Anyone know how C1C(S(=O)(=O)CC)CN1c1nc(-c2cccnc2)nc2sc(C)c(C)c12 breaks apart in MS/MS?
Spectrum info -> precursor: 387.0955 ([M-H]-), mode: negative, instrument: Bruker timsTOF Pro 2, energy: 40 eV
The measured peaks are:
+ [below 5%]: m/z 291.0730
++ [5-30%]: m/z 63.9636 [O2S-] / 90.9855 [C2H3O2S-] / 119.0172 [C4H7O2S-] / 293.0862 [C16H13N4S-] / 295.1005 [C16H15N4S-]
+++ [above 30% of base peak]: m/z 93.0023 [C2H5O2S-] / 310.0895
Ion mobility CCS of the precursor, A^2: 190.7
